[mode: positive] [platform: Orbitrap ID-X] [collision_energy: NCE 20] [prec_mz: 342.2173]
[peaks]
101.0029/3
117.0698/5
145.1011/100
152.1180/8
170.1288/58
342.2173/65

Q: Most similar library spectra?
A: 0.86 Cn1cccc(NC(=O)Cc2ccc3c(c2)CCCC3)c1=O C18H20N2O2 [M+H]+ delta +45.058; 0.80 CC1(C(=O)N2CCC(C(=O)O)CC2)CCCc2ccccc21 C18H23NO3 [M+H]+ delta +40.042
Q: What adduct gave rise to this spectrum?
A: [M+H]+
Q: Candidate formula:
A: C20H27N3O2
Q: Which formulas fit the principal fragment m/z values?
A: 170.1288 C8H16N3O+, 152.1180 C8H14N3+, 145.1011 C11H13+
Q: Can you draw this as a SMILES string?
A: C1CCC(N2CCNC2=O)CN1C(=O)C1(c2ccccc2C)CCC1
